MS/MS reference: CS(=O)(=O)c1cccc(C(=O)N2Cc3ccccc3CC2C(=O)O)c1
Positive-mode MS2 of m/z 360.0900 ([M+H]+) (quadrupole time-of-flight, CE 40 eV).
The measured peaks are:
130.0661 (53, C9H8N+), 132.0818 (137, C9H10N+), 155.0171 (131, C7H7O2S+), 173.0274 (22), 183.0119 (999, C8H7O3S+)
CCS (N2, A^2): 183.0
